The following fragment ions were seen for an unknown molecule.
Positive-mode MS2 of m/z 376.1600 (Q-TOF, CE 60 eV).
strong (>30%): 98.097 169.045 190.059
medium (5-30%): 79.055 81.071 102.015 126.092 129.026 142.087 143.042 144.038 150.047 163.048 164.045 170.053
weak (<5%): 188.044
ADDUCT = [M+H]+
FORMULA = C15H20F3N5O3
SMILES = CC1CC(C(=O)O)CN(C(=O)NCCNc2nccc(C(F)(F)F)n2)C1
